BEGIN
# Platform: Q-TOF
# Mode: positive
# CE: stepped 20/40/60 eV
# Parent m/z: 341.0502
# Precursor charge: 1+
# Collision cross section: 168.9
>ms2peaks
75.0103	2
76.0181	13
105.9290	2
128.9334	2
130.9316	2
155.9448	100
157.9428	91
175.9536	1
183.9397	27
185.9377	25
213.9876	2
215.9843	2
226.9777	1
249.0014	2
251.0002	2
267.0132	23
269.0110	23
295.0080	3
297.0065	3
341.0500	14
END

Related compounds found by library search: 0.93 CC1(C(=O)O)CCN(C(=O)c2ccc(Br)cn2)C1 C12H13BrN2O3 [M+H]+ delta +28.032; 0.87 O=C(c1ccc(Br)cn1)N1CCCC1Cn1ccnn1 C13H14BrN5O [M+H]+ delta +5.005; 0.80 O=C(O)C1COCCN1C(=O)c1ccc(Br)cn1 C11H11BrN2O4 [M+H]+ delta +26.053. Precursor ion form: [M+H]+. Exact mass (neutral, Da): 340.0423. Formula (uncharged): C14H17BrN2O3. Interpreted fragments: 267.0132 C11H12BrN2O+; 183.9397 C6H3BrNO+; 155.9448 C5H3BrN+. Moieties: ester; amide; pyridine; aryl bromide. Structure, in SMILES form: CCOC(=O)C(C)N(C(=O)c1ccc(Br)cn1)C1CC1.
